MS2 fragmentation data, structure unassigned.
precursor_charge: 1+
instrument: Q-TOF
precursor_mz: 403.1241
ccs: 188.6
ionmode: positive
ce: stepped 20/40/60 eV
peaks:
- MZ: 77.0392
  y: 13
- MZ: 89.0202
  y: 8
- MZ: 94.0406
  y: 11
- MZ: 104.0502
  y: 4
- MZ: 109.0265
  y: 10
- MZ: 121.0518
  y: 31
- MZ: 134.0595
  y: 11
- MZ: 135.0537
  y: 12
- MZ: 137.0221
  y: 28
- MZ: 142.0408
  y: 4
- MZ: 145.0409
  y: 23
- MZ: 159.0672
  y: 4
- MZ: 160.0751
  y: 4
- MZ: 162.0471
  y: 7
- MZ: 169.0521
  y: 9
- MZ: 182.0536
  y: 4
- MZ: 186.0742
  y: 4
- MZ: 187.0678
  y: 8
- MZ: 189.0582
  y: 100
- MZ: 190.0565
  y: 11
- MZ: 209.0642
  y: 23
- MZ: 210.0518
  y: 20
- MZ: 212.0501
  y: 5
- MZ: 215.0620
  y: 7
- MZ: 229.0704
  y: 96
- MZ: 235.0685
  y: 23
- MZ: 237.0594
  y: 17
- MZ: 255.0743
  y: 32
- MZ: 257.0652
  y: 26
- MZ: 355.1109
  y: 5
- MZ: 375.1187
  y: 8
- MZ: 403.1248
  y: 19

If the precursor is [M+H]+, then M = 403.1241 - 1.0073 = 402.1168 Da.
The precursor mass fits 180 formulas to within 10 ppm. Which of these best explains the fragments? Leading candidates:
C19H17ClF2N6 -0.8 ppm, 96%
C17H13F3N8O +0.9 ppm, 100%
C19H19FN4O3S +1.6 ppm, 98%
C18H18N4O7 -1.8 ppm, 95%
Equal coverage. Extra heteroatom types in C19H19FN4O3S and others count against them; C17H13F3N8O stands (+0.9 ppm, RDBE 14).
Key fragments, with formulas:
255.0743 C12H10F3N2O+, loss of C5H4N6
235.0685 C12H9F2N2O+, loss of C5H5FN6
215.0620 C12H8FN2O+, loss of C5H6F2N6
145.0409 C8H5N2O+, loss of C9H9F3N6
109.0265 C4H4F3+, loss of C13H10N8O
89.0202 C4H3F2+, loss of C13H11FN8O
Bond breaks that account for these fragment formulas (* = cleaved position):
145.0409 *c1nc(-c2ccccc2)no1
The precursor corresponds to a C17H13F3N8O species with structure FC(F)(F)C1(c2nc(-c3ccccc3)no2)CCN(c2nccn3nnnc23)C1.
